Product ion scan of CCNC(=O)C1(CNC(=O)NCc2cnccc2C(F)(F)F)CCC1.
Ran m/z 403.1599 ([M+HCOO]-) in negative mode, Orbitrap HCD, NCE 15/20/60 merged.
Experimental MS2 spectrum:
above 30% of base peak | 44.998, 126.092 [C7H12NO-], 181.098 [C9H13N2O2-], 357.154 [C16H20F3N4O2-]
5-30% | 41.998 [CNO-], 98.061 [C5H8NO-], 155.119 [C8H15N2O-], 175.048 [C7H6F3N2-], 337.148 [C16H19F2N4O2-], 403.160
below 5% | 68.995 [CF3-], 128.031 [C6H4F2N-]
